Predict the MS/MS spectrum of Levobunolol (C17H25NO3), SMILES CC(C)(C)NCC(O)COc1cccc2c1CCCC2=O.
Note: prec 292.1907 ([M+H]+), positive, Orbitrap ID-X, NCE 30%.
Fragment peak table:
236.129 100 C13H18NO3+
201.091 45 C13H13O2+
74.060 24 C3H8NO+
189.091 19 C12H13O2+
56.049 14 C3H6N+
57.070 14 C4H9+
175.076 5 C11H11O2+
145.065 4 C10H9O+
292.192 4 C17H26NO3+
173.096 3 C12H13O+
218.118 2 C13H16NO2+
219.102 2 C13H15O3+
